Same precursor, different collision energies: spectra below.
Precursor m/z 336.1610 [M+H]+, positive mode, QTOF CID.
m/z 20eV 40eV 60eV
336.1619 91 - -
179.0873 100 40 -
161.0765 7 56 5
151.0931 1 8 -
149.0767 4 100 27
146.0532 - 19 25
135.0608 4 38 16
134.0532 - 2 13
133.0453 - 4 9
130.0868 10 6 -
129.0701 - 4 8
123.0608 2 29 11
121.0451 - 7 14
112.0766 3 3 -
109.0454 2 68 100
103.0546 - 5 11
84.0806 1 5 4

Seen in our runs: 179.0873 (C11H12FO+) tops the low-energy scan, 109.0454 (C7H6F+) tops the high-energy scan.
Q: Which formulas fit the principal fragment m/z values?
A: 179.0873 C11H12FO+; 161.0765 C11H10F+; 149.0767 C10H10F+; 146.0532 C10H7F+; 135.0608 C9H8F+; 134.0532 C9H7F+; 130.0868 C6H12NO2+; 123.0608 C8H8F+
Q: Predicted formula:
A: C18H22FNO4
Q: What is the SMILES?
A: CC1(C(=O)O)CCN(C(=O)C2(c3cccc(F)c3)CCOCC2)C1
Q: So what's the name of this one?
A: 1-[4-(3-fluorophenyl)oxane-4-carbonyl]-3-methylpyrrolidine-3-carboxylic acid
